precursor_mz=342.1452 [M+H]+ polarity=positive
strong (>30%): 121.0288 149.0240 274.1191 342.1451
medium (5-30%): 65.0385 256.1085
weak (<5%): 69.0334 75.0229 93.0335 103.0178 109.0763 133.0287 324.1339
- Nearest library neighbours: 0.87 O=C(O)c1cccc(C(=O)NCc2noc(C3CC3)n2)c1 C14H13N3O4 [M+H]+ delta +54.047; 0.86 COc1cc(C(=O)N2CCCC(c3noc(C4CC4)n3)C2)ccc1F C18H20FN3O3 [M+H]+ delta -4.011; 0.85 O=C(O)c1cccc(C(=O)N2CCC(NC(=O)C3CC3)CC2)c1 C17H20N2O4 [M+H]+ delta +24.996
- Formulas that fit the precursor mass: C18H19N3O4 (+1.1 ppm), C11H25ClN5O3P (-1.3 ppm), C11H24FN5O2S2 (+7.0 ppm), C14H25ClFNO5 (-7.6 ppm); 56 CHNOPSFCl formulas within 10 ppm
- Proposed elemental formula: C18H19N3O4
- Molecular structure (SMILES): O=C(O)c1cccc(C(=O)N2CCCC(c3noc(C4CC4)n3)C2)c1
- Chemical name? 3-[3-(5-cyclopropyl-1,2,4-oxadiazol-3-yl)piperidine-1-carbonyl]benzoic acid
- MS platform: Bruker timsTOF Pro 2
- CE: stepped 20/40/60 eV
- Collision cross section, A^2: 180.9
